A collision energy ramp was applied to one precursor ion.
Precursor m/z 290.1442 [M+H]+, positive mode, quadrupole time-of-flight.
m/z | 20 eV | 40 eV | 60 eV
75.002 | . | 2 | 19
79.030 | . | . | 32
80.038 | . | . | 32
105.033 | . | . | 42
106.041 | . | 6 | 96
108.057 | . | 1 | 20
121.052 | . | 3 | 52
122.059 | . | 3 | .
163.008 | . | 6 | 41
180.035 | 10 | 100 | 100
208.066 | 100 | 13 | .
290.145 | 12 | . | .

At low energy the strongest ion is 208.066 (C8H10N5S+), but at high energy 180.035 (C6H6N5S+) outgrows it.
Main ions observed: 208.066 C8H10N5S+, 180.035 C6H6N5S+, 163.008 C6H3N4S+, 80.038 C4H4N2+, 79.030 C4H3N2+
Q: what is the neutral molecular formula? C14H19N5S
Annotated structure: CCn1c(SC2CCC(C)C2)nnc1-c1cnccn1
